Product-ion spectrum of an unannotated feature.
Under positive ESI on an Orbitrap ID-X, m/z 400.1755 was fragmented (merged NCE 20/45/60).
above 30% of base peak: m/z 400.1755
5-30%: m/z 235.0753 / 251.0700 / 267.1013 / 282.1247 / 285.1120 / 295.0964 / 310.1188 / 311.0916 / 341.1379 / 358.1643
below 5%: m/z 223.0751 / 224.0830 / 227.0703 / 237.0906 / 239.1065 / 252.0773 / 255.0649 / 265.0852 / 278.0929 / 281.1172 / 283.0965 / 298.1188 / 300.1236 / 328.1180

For [M+H]+ the neutral molecule weighs 400.1755 - 1.0073 = 399.1682.
5 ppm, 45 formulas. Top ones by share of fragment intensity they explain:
C22H25NO6 +0.1 ppm, 100%
C12H23F2N7O6 +1.1 ppm, 94%
C14H29N3O8S +1.7 ppm, 94%
The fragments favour C22H25NO6 (+0.1 ppm; RDBE 11).
Fragment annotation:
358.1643 C20H24NO5+, loss of ketene (C2H2O)
310.1188 C19H18O4+, loss of C3H8NO2
295.0964 C18H15O4+, loss of C4H11NO2
282.1247 C18H18O3+, loss of C4H8NO3
267.1013 C17H15O3+, loss of C5H11NO3
NPClassifier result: Alkaloids / Tyrosine alkaloids
Family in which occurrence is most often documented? Colchicaceae
Best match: colchicine (C22H25NO6), SMILES c1c2c(c(OC)c(OC)c1OC)-c1ccc(OC)c(=O)cc1C(NC(C)=O)CC2
The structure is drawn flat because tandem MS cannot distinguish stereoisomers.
